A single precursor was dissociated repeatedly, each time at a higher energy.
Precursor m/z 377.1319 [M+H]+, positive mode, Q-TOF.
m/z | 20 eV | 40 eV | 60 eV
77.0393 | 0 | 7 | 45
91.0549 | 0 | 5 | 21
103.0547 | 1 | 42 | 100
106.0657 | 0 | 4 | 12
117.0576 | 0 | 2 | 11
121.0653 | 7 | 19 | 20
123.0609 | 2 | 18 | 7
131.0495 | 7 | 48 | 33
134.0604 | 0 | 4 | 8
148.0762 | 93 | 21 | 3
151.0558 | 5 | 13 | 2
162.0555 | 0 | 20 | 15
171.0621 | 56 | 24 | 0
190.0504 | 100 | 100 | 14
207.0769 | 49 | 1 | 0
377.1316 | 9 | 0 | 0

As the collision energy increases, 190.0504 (C10H8NO3+) gives way to 103.0547 (C8H7+) as the dominant ion.
1. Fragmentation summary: 207.0769 C10H11N2O3+, 190.0504 C10H8NO3+, 171.0621 C9H9F2O+, 162.0555 C9H8NO2+, 151.0558 C9H8FO+, 148.0762 C9H10NO+, 131.0495 C9H7O+, 123.0609 C8H8F+
2. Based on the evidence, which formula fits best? C19H18F2N2O4
3. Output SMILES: C(C)(NC(=O)c1cccc(N2CCOC2=O)c1)c1ccccc1OC(F)F
4. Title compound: N-{1-[2-(difluoromethoxy)phenyl]ethyl}-3-(2-oxo-1,3-oxazolidin-3-yl)benzamide
